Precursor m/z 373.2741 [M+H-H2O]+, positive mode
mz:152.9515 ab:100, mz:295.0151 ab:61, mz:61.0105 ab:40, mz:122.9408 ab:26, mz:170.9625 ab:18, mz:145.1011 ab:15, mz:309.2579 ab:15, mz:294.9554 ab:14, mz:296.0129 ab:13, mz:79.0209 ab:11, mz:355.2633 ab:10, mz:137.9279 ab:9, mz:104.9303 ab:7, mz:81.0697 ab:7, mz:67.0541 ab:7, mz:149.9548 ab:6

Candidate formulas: C24H38O4 (+1.0 ppm), C17H35F5N4 (-2.0 ppm), C25H39FS (+4.5 ppm); 13 CHNOPSFCl formulas within 5 ppm
Candidate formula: C24H38O4
What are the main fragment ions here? 355.2633 C24H35O2+, 309.2579 C23H33+, 145.1011 C11H13+
Precursor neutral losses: H2O (water) to 355.2633
Structural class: Steroids and steroid derivatives / Bile acids, alcohols and derivatives
Annotated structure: CC(CCC(=O)O)C1CCC2C3CCC4CC(O)CCC4(C)C3CC(=O)C12C
Record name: 12-Ketolithocholic acid
Which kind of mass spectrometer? Orbitrap ID-X
CE: stepped or merged NCE 15/20/60
